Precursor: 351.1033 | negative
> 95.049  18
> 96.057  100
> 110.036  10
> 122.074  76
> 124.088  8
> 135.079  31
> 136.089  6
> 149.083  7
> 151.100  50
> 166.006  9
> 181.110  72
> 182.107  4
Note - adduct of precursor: [M-H]-. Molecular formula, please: C16H18ClFN4O2. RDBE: 9. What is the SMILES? Cc1nnc(C2OCCC2CNC(=O)Cc2cccc(Cl)c2F)[nH]1. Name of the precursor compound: 2-(3-chloro-2-fluorophenyl)-N-{[(2S,3S)-2-(5-methyl-4H-1,2,4-triazol-3-yl)oxolan-3-yl]methyl}acetamide. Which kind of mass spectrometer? Bruker timsTOF Pro 2. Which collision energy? 60 eV. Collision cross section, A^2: 190.8.
